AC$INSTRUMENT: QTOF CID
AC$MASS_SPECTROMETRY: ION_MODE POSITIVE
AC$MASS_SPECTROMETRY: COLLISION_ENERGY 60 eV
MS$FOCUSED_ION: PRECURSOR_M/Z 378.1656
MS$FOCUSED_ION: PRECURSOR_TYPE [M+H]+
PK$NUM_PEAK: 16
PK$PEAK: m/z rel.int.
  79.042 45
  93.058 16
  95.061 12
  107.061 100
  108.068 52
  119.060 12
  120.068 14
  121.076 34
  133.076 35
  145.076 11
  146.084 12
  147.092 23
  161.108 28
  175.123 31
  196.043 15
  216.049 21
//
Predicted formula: C17H18F3N7. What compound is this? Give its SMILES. FC(F)(F)c1nc(NCC2CCN(c3ccncc3)CC2)c2nc[nH]c2n1.
